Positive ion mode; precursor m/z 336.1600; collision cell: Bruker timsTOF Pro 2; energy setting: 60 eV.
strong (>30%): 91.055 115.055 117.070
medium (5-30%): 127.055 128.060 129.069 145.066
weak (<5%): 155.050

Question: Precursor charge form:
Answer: [M+H]+
Question: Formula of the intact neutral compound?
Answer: C21H21NO3
Question: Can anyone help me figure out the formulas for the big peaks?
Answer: 145.066 C10H9O+, 129.069 C10H9+, 127.055 C10H7+, 117.070 C9H9+, 115.055 C9H7+, 91.055 C7H7+
Question: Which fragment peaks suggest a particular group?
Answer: 91.055 = benzyl/tropylium
Question: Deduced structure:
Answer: O=C(O)C1CN(C(=O)c2cccc3c2CCC3)CC1c1ccccc1
Question: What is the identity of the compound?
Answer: rac-(3R,4R)-1-(2,3-dihydro-1H-indene-4-carbonyl)-4-phenylpyrrolidine-3-carboxylic acid
